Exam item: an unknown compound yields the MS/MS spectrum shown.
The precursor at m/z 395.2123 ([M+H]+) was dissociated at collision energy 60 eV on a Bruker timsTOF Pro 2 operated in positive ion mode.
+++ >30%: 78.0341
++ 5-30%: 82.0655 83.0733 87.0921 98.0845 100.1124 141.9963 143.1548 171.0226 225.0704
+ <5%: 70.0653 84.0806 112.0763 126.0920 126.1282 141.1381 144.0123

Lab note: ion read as [M+H]+, so M = 395.2123 - 1.0073 = 394.2050 Da.
Exam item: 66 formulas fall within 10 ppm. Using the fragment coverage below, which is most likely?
C16H31FN4O4S 0.0 ppm, 94%
C17H35N2O4PS -1.2 ppm, 95%
C19H30N4O3S +2.9 ppm, 97%
C13H31N8O2PS +5.6 ppm, 97%
Tie-break: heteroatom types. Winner C19H30N4O3S (+2.9 ppm, RDBE 7); runner-up C13H31N8O2PS needs more element kinds.
Major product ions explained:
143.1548 C8H19N2+, loss of C11H12N2O3S
141.9963 C5H4NO2S+, loss of C14H27N3O
100.1124 C6H14N+, loss of C13H17N3O3S
82.0655 C5H8N+, loss of C14H23N3O3S
78.0341 C5H4N+, loss of C14H27N3O3S
Likely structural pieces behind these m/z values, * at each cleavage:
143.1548 *N1CCN(C)CC1C(C)C
141.9963 *S(=O)(=O)c1cccnc1
100.1124 *C(CN(*)C)C(C)C
82.0655 *C1CCN(*)CC1
Verdict: CC(C)C1CN(C)CCN1C(=O)C1CCN(S(=O)(=O)c2cccnc2)CC1 (formula C19H30N4O3S).
